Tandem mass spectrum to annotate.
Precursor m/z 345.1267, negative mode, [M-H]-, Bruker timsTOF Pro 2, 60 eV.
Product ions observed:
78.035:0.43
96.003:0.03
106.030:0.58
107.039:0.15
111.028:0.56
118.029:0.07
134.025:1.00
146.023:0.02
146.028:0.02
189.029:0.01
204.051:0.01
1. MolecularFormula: C18H22N2O3S
2. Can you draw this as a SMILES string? CCc1ccc(C(=O)N(CC)CC(=O)Nc2ccc(OC)cc2)s1
